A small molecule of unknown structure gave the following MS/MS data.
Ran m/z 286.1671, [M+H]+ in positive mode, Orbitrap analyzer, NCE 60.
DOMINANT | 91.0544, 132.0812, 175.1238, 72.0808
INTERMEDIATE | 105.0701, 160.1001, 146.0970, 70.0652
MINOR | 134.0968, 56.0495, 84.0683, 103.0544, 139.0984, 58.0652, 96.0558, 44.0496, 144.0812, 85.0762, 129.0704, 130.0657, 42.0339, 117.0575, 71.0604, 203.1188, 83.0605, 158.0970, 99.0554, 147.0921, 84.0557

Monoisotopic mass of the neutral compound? 285.1590. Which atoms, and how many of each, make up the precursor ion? C15H20N5O+. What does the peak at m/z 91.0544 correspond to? C7H7+. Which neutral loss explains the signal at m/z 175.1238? C4H5N3O. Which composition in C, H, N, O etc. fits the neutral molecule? C15H19N5O. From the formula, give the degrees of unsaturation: 9. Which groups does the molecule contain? lactam; tertiary amine; benzene ring; piperazine. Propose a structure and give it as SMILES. Cn1ncnc1CN1CCN(Cc2ccccc2)C(=O)C1.
